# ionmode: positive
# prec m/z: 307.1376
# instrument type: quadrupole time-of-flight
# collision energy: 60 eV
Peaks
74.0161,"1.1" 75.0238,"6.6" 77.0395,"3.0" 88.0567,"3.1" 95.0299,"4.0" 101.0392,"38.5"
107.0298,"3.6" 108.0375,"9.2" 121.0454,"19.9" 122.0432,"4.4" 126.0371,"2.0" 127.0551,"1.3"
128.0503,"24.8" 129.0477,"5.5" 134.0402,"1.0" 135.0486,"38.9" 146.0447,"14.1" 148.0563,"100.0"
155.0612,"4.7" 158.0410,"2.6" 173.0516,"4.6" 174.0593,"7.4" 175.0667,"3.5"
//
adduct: [M+H]+
formula: C15H16F2N4O
smiles: c1cc(-n2nccc2CN2CC(F)CC2C(N)=O)ccc1F
name: (2S,4R)-4-fluoro-1-{[1-(4-fluorophenyl)-1H-pyrazol-5-yl]methyl}pyrrolidine-2-carboxamide
